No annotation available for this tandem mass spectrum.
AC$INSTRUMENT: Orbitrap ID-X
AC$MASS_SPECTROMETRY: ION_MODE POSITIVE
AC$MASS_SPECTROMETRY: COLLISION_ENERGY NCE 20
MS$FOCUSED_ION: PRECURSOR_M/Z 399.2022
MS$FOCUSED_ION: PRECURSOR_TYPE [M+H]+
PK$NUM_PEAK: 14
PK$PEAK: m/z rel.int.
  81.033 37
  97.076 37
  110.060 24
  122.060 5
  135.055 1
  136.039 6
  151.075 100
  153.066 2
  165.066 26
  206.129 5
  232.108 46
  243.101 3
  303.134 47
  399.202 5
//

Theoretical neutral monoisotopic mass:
398.1954
Fragment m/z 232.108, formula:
C12H14N3O2+
Based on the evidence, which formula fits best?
C21H26N4O4
What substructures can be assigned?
methoxy, urea, benzene ring, furan, pyrazole
Enter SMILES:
COc1ccc(CNC(=O)NCC(c2ccco2)n2nc(C)cc2C)cc1OC
